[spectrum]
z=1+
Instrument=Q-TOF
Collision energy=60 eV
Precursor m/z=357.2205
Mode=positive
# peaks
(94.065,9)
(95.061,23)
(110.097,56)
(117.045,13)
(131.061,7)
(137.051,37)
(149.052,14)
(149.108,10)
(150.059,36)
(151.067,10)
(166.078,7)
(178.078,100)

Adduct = [M+H]+
Formula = C19H25FN6
Smiles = CN1CCCC(CNc2nc3c(F)cccc3n2C)C1c1ccnn1C
